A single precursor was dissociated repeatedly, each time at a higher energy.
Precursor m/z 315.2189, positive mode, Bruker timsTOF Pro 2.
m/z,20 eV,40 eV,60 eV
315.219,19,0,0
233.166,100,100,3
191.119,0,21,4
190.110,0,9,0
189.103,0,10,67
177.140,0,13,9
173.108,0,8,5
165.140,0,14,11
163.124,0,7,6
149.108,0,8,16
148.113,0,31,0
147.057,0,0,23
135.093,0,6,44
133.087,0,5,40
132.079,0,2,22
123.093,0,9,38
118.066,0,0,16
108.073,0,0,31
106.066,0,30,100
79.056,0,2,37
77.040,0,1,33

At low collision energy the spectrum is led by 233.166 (C14H21N2O+); at high energy, 106.066 (C7H8N+) takes over.
ADDUCT: [M+H]+
FORMULA: C18H26N4O
SMILES: Cc1nccn1CCCC(=O)Nc1cccc(N(C)C(C)C)c1
NAME: N-{3-[methyl(propan-2-yl)amino]phenyl}-4-(2-methyl-1H-imidazol-1-yl)butanamide
